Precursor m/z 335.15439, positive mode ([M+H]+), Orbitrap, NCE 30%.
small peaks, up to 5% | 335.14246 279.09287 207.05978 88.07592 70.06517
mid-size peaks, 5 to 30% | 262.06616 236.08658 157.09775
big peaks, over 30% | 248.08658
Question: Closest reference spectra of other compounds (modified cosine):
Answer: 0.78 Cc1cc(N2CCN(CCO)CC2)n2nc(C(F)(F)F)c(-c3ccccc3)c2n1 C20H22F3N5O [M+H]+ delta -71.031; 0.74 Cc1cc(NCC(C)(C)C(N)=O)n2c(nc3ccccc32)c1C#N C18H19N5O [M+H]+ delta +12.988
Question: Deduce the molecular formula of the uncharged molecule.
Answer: C16H22N4O2S
Question: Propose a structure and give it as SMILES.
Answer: c1sccc1-c1c(C)nn(CCNC(=O)N2CCOCC2)c1C
